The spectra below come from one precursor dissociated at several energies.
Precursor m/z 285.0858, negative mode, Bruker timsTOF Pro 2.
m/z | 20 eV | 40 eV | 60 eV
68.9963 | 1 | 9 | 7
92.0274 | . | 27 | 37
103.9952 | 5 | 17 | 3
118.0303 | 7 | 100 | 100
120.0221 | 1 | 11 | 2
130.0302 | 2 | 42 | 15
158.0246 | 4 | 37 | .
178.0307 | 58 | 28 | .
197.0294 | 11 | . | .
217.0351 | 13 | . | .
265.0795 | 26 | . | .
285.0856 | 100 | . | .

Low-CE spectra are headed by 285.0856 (C13H12F3N2O2-); high-CE spectra are headed by 118.0303 (C7H4NO-).
adduct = [M-H]-
fragments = 265.0795 C13H11F2N2O2-, 217.0351 C9H6F3NO2-, 197.0294 C9H5F2NO2-, 178.0307 C9H5FNO2-, 130.0302 C8H4NO-, 120.0221 C7H4O2-, 118.0303 C7H4NO-, 103.9952 C3F2NO-
formula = C13H13F3N2O2
name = 4-(3-cyanopropoxy)-N-(2,2,2-trifluoroethyl)benzamide
smiles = N#CCCCOc1ccc(C(=O)NCC(F)(F)F)cc1
